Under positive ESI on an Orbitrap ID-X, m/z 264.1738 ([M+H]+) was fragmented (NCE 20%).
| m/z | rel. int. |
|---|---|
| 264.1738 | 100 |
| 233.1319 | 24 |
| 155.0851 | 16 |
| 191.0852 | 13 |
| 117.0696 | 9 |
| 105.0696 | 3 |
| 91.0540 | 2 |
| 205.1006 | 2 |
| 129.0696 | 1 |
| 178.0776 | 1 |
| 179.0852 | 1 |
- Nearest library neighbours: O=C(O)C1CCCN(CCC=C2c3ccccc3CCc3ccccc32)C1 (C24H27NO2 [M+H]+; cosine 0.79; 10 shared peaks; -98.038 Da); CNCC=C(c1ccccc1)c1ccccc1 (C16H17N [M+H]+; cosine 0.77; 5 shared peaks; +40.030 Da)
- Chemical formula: C19H21N
- Formula, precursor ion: C19H22N+
- Any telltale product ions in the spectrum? 91.0540 = benzyl/tropylium
- Compound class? Dibenzocycloheptenes
- Which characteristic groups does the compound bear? secondary amine; benzene ring
- Give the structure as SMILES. CNCCCC1c2ccccc2C=Cc2ccccc21
- Name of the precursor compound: protriptyline
